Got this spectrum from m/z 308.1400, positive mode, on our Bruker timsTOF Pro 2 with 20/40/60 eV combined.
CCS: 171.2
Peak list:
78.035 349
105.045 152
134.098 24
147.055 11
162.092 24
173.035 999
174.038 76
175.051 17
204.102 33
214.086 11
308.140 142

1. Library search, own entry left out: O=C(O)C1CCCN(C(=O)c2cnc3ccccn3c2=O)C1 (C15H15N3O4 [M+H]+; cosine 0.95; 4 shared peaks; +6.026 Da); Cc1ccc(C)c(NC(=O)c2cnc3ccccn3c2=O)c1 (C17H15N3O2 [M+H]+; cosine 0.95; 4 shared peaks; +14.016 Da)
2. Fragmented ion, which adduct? [M+H]+
3. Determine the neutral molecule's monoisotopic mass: 307.1321
4. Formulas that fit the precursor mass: C18H17N3O2 (+2.1 ppm), C8H15F2N9O2 (+3.4 ppm), C8H18FN9OS (-3.8 ppm), C15H21ClF3N (+4.1 ppm), C9H20F3N3O5 (-9.1 ppm); 31 CHNOPSFCl formulas within 10 ppm
5. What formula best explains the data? C18H17N3O2
6. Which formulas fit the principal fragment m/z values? 173.035 C9H5N2O2+
7. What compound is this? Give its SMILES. Cc1cc(C)cc(N(C)C(=O)c2cnc3ccccn3c2=O)c1
8. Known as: N-(3,5-dimethylphenyl)-N-methyl-4-oxo-4H-pyrido[1,2-a]pyrimidine-3-carboxamide
